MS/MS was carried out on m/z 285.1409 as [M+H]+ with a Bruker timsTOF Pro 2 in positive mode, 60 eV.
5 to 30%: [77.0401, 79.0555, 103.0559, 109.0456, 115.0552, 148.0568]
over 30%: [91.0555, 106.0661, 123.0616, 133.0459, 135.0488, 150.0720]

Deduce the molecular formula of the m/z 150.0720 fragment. C9H9FN+
Loss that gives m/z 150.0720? C8H9NO
Do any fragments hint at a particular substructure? 109.0456 = fluorobenzyl
Composition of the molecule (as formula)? C17H17FN2O
Anyone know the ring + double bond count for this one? 10
What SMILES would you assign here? NC(C(=O)N1CCc2ccc(F)cc2C1)c1ccccc1
